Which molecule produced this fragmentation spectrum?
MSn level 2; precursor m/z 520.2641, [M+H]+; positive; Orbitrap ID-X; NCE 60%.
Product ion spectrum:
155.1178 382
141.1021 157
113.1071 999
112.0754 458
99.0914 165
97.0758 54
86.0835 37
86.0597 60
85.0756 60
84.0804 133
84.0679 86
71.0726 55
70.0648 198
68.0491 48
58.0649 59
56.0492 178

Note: [M+H]+ assumed; M = 520.2641 - 1.0073 = 519.2568 Da.
Accurate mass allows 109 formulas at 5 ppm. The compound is C25H32F3N7O2 (-0.3 ppm, 12 rings plus double bonds).
Explaining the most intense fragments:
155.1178 C8H15N2O+, loss of C17H18F3N5O
141.1021 C7H13N2O+, loss of C18H20F3N5O
113.1071 C6H13N2+, loss of C19H20F3N5O2
112.0754 C6H10NO+, loss of C19H23F3N6O
99.0914 C5H11N2+, loss of C20H22F3N5O2
84.0804 C5H10N+, loss of C20H23F3N6O2; tetrahydropyridinium (piperidine type)
84.0679 C4H8N2+, loss of C21H25F3N5O2
70.0648 C4H8N+, loss of C21H25F3N6O2
56.0492 C3H6N+, loss of C22H27F3N6O2
Q: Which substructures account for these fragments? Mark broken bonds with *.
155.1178 *CCN1CCN(C(C)=O)CC1
141.1021 *CN1CCN(C(C)=O)CC1
113.1071 *CCN1CCN(*)CC1
112.0754 *CCN(CC*)C(C)=O
Taken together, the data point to N1=C(N2CCC(c3ccc(OCCN4CCN(C(C)=O)CC4)cc3)CC2)CCc2nnc(C(F)(F)F)n21 (C25H32F3N7O2).
Assign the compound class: Organoheterocyclic compounds > Piperidines > Phenylpiperidines
